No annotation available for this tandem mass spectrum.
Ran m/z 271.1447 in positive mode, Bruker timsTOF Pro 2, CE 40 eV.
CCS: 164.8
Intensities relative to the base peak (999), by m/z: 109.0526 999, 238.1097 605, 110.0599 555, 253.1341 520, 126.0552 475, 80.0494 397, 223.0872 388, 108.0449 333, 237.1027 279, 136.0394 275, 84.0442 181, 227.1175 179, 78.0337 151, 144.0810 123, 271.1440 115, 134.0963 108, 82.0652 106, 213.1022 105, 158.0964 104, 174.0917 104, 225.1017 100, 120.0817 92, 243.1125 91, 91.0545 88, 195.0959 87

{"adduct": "[M+H]+", "formula": "C16H18N2O2", "smiles": "CCc1cccc(C)c1NC(=O)c1ccn(C)c(=O)c1"}
